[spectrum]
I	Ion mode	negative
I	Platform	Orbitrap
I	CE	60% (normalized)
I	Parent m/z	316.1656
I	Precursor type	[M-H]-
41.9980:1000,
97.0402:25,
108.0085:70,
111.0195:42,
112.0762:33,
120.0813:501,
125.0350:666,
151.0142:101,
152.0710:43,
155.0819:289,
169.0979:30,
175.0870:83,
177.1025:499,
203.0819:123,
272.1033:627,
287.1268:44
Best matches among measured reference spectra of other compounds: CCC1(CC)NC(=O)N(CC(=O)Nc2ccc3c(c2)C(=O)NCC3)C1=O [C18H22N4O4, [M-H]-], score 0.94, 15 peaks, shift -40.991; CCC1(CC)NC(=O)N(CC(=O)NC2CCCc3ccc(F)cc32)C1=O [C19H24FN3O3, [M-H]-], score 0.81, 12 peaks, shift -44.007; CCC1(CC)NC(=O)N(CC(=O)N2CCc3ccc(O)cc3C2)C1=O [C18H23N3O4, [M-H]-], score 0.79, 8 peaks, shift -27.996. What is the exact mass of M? 317.1739. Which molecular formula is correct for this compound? C17H23N3O3. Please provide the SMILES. CCC1(CC)NC(=O)N(CC(=O)Nc2cc(C)cc(C)c2)C1=O. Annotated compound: 2-(4,4-diethyl-2,5-dioxoimidazolidin-1-yl)-N-(3,5-dimethylphenyl)acetamide.
